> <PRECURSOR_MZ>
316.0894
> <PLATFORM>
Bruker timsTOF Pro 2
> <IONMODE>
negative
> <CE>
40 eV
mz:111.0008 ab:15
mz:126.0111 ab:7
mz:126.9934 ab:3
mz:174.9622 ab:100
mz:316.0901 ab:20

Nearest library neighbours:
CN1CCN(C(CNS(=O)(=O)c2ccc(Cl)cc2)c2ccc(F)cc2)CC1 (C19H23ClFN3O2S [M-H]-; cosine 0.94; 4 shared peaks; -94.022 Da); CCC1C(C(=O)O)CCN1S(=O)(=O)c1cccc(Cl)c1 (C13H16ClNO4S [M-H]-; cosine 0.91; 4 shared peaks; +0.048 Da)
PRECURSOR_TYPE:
[M-H]-
Which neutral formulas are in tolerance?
C13H20ClN3O2S (+0.6 ppm), C12H20N3O3PS (+1.2 ppm), C9H21FN3O4PS (-2.4 ppm), C8H21Cl2N7S (+3.3 ppm), C10H19Cl2F2N5 (-5.9 ppm); 55 CHNOPSFCl formulas within 10 ppm
Chemical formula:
C13H20ClN3O2S
What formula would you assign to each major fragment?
174.9622 C6H4ClO2S-; 111.0008 C6H4Cl-
Annotated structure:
CN1CCN(C)C(CNS(=O)(=O)c2ccc(Cl)cc2)C1
